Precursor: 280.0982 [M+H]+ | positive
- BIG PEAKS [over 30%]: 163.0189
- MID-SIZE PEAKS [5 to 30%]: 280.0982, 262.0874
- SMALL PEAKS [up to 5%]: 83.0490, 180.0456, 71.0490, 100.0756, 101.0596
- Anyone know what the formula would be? C14H14FNO4
- Translate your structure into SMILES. O=C(NC1(CO)CCOC1)c1cc(F)cc2ccoc12
- Which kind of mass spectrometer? Orbitrap ID-X
- CE: NCE 30
